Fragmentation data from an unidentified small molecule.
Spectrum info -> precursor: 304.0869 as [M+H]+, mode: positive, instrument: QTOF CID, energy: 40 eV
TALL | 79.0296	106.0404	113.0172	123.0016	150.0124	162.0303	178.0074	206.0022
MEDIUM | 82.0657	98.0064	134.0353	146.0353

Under [M+H]+, neutral M equals 304.0869 - 1.0073 = 303.0796 Da.
Mass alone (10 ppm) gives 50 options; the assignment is C13H13N5O2S, error +2.1 ppm, RDBE 10.
Fragment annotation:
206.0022 C8H4N3O2S+, loss of C5H10N2
178.0074 C7H4N3OS+, loss of C6H10N2O
162.0303 C7H4N3O2+, loss of C6H10N2S
150.0124 C6H4N3S+, loss of C7H10N2O2
79.0296 C4H3N2+, loss of C9H11N3O2S
Hit: N-(1-cyanobutan-2-yl)-2-(pyrimidin-2-ylsulfanyl)-1,3-oxazole-4-carboxamide, C13H13N5O2S, C(#N)CC(CC)NC(=O)c1coc(Sc2ncccn2)n1
